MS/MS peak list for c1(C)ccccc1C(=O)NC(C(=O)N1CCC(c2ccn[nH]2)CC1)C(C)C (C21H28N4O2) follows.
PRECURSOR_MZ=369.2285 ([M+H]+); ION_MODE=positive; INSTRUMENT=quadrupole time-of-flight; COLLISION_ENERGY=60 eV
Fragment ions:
peak 81.045 / 9 | peak 91.055 / 65 | peak 95.061 / 15 | peak 107.061 / 5 | peak 109.076 / 7 | peak 119.050 / 100 | peak 123.093 / 7 | peak 135.093 / 24 | peak 150.103 / 60 | peak 152.119 / 77
